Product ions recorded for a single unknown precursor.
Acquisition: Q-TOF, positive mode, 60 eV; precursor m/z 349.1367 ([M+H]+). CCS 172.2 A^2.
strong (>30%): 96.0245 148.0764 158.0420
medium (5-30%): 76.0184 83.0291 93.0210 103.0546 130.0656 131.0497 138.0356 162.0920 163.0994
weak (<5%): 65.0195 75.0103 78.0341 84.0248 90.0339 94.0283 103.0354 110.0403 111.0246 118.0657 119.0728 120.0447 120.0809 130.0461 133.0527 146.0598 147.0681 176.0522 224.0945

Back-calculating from [M+H]+, 349.1367 - 1.0073 yields a neutral mass of 348.1294 Da.
Elemental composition C18H18F2N2O3 (+2.5 ppm, RDBE 10), picked from 83 formulas within 10 ppm.
Taking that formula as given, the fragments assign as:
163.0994 C10H13NO+, loss of C8H6F2NO2
158.0420 C7H6F2NO+, loss of C11H13NO2
147.0681 C9H9NO+, loss of C9H10F2NO2
133.0527 C8H7NO+, loss of C10H12F2NO2
130.0656 C9H8N+, loss of C9H11F2NO3
103.0546 C8H7+, loss of C10H12F2N2O3
94.0283 C5H4NO+, loss of C13H15F2NO2
93.0210 C5H3NO+, loss of C13H16F2NO2
76.0184 C5H2N+, loss of C13H17F2NO3
Give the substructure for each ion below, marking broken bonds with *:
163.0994 *N1CCCc2cccc(OC)c21
158.0420 *c1cc(OCC(F)F)ccn1
147.0681 *Oc1cccc2c1N(*)CCC2
130.0656 *c1cccc2c1N(*)CCC2
The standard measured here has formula C18H18F2N2O3 and structure COc1cccc2c1N(C(=O)c1cc(OCC(F)F)ccn1)CCC2.
